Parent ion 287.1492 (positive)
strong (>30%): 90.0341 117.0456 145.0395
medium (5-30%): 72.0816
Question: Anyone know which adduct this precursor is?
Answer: [M+H]+
Question: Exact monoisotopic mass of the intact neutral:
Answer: 286.1430
Question: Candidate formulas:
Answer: C14H22O6 (+1.0 ppm), C12H24F2O3S (+1.8 ppm), C15H18N4O2 (-3.7 ppm), C11H14N10 (+5.7 ppm); 24 CHNOPSFCl formulas within 10 ppm
Question: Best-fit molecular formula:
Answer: C15H18N4O2
Question: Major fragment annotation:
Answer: 145.0395 C8H5N2O+; 117.0456 C7H5N2+; 90.0341 C6H4N+; 72.0816 C4H10N+
Question: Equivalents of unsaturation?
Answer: 9
Question: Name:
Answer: N-[1-oxo-1-(pyrrolidin-1-yl)propan-2-yl]-1H-indazole-6-carboxamide
Question: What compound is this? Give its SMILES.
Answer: CC(NC(=O)c1ccc2cn[nH]c2c1)C(=O)N1CCCC1
Question: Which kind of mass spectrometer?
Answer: Bruker timsTOF Pro 2
Question: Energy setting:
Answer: 60 eV
Question: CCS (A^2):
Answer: 168.8
